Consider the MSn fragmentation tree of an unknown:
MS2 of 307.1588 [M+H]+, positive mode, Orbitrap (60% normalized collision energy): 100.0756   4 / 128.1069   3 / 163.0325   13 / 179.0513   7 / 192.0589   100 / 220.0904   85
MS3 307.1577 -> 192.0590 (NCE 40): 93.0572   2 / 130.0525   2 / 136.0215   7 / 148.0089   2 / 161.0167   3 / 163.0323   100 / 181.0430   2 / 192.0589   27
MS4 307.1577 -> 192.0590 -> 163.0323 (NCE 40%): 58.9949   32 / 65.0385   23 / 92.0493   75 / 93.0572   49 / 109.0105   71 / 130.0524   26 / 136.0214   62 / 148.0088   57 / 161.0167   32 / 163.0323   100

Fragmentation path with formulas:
C15H23N4OS+ -(C6H13NO)-> C9H10N3S+ -(CH3N)-> C8H7N2S+
Chemical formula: C15H22N4OS
Enter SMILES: Cc1sc2ncnc(NCCCN3CCOCC3)c2c1C
